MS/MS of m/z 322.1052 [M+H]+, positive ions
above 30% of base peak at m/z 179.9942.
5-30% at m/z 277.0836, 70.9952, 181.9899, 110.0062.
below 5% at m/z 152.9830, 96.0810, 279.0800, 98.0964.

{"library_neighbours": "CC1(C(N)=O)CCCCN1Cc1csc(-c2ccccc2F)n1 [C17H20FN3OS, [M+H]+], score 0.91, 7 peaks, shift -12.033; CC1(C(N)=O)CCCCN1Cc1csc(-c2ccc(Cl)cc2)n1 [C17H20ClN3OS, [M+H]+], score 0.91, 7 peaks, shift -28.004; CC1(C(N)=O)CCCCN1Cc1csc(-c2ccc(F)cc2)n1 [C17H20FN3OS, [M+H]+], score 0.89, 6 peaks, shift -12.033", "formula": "C15H19N3OS2", "fragments": "277.0836 C14H17N2S2+; 179.9942 C8H6NS2+; 110.0062 C5H4NS+", "smiles": "CC1(C(N)=O)CCCCN1Cc1csc(-c2ccsc2)n1", "instrument": "Bruker timsTOF Pro 2", "collision_energy": "40 eV", "ccs": "172.9"}
